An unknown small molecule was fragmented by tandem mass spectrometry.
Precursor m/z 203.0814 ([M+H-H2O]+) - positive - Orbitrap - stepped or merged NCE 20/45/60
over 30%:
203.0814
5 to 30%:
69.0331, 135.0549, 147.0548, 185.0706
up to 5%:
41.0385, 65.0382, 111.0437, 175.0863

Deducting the [M+H-H2O]+ adduct from the precursor gives 203.0814 + 17.0033 = 220.0847 Da.
Candidates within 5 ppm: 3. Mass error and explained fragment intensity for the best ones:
C11H12N2O3 -0.5 ppm, 100%
C6H13ClN6O +3.4 ppm, 49%
A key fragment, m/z 69.0331, matches C4H5O+ derived from C11H12N2O3 and has no counterpart in C6H13ClN6O.
Fragment-based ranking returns C11H12N2O3; error = -0.5 ppm, RDBE = 7.
Observed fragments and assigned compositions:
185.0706 C11H9N2O+, loss of water (H2O)
147.0548 C8H7N2O+, loss of C3H4O
135.0549 C7H7N2O+, loss of C4H4O
69.0331 C4H5O+, loss of C7H6N2O
41.0385 C3H5+, loss of C8H6N2O2
Verdict: O=C(O)CCCNc1nc2ccccc2o1 (formula C11H12N2O3).
